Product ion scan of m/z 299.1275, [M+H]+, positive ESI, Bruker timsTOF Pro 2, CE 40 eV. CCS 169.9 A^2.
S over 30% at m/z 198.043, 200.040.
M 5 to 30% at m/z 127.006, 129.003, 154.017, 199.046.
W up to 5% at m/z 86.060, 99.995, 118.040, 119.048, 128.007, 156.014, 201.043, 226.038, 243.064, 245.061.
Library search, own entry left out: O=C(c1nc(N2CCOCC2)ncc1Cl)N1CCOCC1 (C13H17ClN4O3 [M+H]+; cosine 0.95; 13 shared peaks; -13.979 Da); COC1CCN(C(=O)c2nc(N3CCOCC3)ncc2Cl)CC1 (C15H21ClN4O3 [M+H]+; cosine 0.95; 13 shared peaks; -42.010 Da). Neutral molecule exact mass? 298.1197. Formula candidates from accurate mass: C13H19ClN4O2 (+1.9 ppm), C12H19N4O3P (+2.5 ppm), C12H24Cl2N2O2 (-4.2 ppm), C9H17F3N6S (+4.9 ppm), C8H19FN6O3S (-7.1 ppm); 36 CHNOPSFCl formulas within 10 ppm. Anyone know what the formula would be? C13H19ClN4O2. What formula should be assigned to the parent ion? C13H20ClN4O2+. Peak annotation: 243.064 C9H12ClN4O2+; 198.043 C8H9ClN3O+; 154.017 C6H5ClN3+. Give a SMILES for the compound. CC(C)(C)NC(=O)c1nc(N2CCOCC2)ncc1Cl.
